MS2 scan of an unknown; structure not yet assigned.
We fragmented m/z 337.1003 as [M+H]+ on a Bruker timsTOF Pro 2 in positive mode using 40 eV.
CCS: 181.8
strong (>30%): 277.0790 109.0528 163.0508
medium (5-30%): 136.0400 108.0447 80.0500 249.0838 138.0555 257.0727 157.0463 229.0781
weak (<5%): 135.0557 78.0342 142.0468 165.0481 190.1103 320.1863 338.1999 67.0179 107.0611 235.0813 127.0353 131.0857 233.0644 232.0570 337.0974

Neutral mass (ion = [M+H]+): 337.1003 - 1.0073 = 336.0930 Da.
Formula: C16H14F2N2O4, +2.6 ppm, RDBE 10 (one of 95 candidates at 10 ppm).
Assigned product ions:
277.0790 C14H11F2N2O2+, loss of C2H4O2
249.0838 C13H11F2N2O+, loss of C3H4O3
157.0463 C8H7F2O+, loss of C8H8N2O3
138.0555 C7H8NO2+, loss of C9H7F2NO2
109.0528 C6H7NO+, loss of C10H8F2NO3
108.0447 C6H6NO+, loss of C10H9F2NO3
80.0500 C5H6N+, loss of C11H9F2NO4
Pieces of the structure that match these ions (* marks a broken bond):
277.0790 *C(NC(=O)c1ccn(C)c(=O)c1)c1cc(F)ccc1F
157.0463 *C(=O)C(*)c1cc(F)ccc1F
138.0555 *C(=O)c1ccn(C)c(=O)c1
109.0528 *c1ccn(C)c(=O)c1
Everything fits COC(=O)C(NC(=O)c1ccn(C)c(=O)c1)c1cc(F)ccc1F, a C16H14F2N2O4 molecule.
